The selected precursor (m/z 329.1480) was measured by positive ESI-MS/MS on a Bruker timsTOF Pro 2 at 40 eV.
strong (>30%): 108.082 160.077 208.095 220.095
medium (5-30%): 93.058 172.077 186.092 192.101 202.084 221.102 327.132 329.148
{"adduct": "[M+H]+", "formula": "C16H19F3N2O2", "smiles": "OC(CN1CCC(c2nc3ccccc3o2)CC1)CC(F)(F)F"}
